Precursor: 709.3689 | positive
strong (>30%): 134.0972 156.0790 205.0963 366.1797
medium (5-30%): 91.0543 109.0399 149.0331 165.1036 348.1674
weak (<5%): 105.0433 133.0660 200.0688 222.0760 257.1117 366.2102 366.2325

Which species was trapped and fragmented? [2M+Na]+
What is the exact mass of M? 343.1896
Give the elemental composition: C19H25N3O3
Exercise: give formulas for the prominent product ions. 366.1797 C19H25N3NaO3+, 165.1036 C9H13N2O+, 156.0790 C9H11NNa+, 134.0972 C9H12N+, 109.0399 C5H5N2O+, 105.0433 C4H6N2Na+, 91.0543 C7H7+
Peaks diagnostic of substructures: 91.0543 = benzyl/tropylium
What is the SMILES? Cc1nn(C(C)(C)C)cc1C(=O)N(Cc1ccccc1)C(C)C(=O)O
Instrument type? Bruker timsTOF Pro 2
CE: 60 eV
CCS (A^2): 270.8
